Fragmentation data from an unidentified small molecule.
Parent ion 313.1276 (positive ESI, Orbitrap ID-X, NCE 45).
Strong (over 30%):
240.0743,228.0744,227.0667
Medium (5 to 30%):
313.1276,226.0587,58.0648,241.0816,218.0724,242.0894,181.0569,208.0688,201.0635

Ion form [M+H]+; neutral M computed as 313.1276 - 1.0073 = 312.1203.
formula_candidates=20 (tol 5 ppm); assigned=C14H15F3N4O; error=+1.7 ppm; rdbe=8
Explaining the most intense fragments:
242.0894 C11H11F3N3+, loss of C3H5NO
240.0743 C11H9F3N3+, loss of C3H7NO
228.0744 C10H9F3N3+, loss of C4H7NO
226.0587 C10H7F3N3+, loss of C4H9NO
181.0569 C9H7F2N2+, loss of C5H9FN2O
58.0648 C3H8N+, loss of C11H8F3N3O
Matched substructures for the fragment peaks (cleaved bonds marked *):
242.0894 *CN(C)c1nc(C(F)(F)F)nc2ccccc12
240.0743 *CN(C)c1nc(C(F)(F)F)nc2ccccc12
228.0744 *N(C)c1nc(C(F)(F)F)nc2ccccc12
226.0587 *N(C)c1nc(C(F)(F)F)nc2ccccc12
Annotation: CCNC(=O)CN(C)c1nc(C(F)(F)F)nc2ccccc12, C14H15F3N4O
